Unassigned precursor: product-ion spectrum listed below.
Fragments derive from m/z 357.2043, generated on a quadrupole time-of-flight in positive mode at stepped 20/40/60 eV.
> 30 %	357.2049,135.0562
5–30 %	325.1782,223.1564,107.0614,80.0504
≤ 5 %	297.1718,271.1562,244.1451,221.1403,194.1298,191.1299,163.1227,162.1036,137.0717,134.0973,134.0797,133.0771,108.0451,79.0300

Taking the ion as [M+H]+, the neutral mass is 357.2043 - 1.0073 = 356.1970 Da.
Searched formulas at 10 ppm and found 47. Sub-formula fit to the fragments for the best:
C15H25FN6O3 -0.5 ppm, 98%
C16H29N4O3P -2.0 ppm, 98%
C18H24N6O2 +2.7 ppm, 100%
C17H28N2O6 +6.4 ppm, 98%
Peak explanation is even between C18H24N6O2 and C17H28N2O6. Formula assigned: C18H24N6O2 (+2.7 ppm, RDBE 10).
Identify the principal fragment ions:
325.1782 C17H21N6O+, loss of methanol (CH4O)
223.1564 C11H19N4O+, loss of C7H6N2O
221.1403 C11H17N4O+, loss of C7H8N2O
191.1299 C10H15N4+, loss of C8H10N2O2
162.1036 C9H12N3+, loss of C9H13N3O2
135.0562 C7H7N2O+, loss of C11H18N4O
107.0614 C6H7N2+, loss of C12H18N4O2
80.0504 C5H6N+, loss of C13H19N5O2
The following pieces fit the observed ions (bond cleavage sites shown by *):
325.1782 *Cc1n[nH]c(C2CN(C(=O)c3cncnc3CC)CC2C2CC2)n1
223.1564 *N1CC(c2nc(COC)n[nH]2)C(C2CC2)C1
221.1403 *N1CC(c2nc(COC)n[nH]2)C(C2CC2)C1
191.1299 *Cc1n[nH]c(C2CN(*)CC2C2CC2)n1
Pretty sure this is 5-[(3R,4R)-3-cyclopropyl-4-[3-(methoxymethyl)-1H-1,2,4-triazol-5-yl]pyrrolidine-1-carbonyl]-4-ethylpyrimidine, C18H24N6O2, SMILES c1ncnc(CC)c1C(=O)N1CC(c2nc(COC)n[nH]2)C(C2CC2)C1.
